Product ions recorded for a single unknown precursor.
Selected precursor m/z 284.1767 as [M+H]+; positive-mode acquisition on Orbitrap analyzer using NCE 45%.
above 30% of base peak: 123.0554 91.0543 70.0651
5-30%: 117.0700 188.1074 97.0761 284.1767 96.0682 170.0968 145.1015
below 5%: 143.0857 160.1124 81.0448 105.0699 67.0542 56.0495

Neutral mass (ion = [M+H]+): 284.1767 - 1.0073 = 283.1694 Da.
There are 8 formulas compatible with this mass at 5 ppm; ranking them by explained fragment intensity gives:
C17H21N3O +3.4 ppm, 100%
C14H22FN3O2 -0.6 ppm, 91%
C15H26NO2P -2.4 ppm, 44%
C7H19F2N9O +4.8 ppm, 41%
C16H26ClNO -3.1 ppm, 35%
C17H21N3O explains the most fragment signal, so it is taken as the formula (+3.4 ppm, 9 rings plus double bonds).
Peak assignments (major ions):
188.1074 C12H14NO+, loss of C5H8N2
170.0968 C12H12N+, loss of C5H10N2O
145.1015 C11H13+, loss of C6H9N3O
123.0554 C6H7N2O+, loss of C11H15N
117.0700 C9H9+, loss of C8H13N3O
97.0761 C5H9N2+, loss of C12H13NO
96.0682 C5H8N2+, loss of C12H14NO
91.0543 C7H7+, loss of C10H15N3O; benzyl/tropylium
70.0651 C4H8N+, loss of C13H14N2O; pyrrolinium (proline/pyrrolidine immonium)
Verdict: Cc1cc(C(=O)N2CCCC2Cc2ccccc2)n(C)n1 (formula C17H21N3O).
